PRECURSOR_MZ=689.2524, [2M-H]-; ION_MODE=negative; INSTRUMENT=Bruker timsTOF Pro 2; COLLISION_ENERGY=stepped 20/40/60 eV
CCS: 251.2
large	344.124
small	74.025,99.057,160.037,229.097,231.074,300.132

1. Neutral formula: C15H18F3N3O3
2. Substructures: carboxylic acid, amide, tertiary amine, aniline nitrogen, benzene ring, piperazine, trifluoromethyl
3. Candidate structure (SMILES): O=C(O)CNC(=O)CN1CCN(c2ccc(C(F)(F)F)cc2)CC1
